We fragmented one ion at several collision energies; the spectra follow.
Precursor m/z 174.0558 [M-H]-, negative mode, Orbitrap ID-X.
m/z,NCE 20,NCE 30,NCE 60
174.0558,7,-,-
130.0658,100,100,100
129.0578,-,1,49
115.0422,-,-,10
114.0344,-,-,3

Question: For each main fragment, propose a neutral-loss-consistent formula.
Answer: 130.0658 C9H8N-; 129.0578 C9H7N-; 115.0422 C8H5N-
Question: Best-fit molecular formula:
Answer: C10H9NO2
Question: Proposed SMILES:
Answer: Cc1cccc2[nH]c(C(=O)O)cc12
